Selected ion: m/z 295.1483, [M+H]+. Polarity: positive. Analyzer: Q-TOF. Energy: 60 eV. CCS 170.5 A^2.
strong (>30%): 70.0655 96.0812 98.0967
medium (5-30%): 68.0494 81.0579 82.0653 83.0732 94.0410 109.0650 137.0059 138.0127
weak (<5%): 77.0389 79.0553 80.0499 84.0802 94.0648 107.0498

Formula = C15H22N2O2S
Smiles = COc1cccc(SCC(=O)NC2CCCN(C)C2)c1
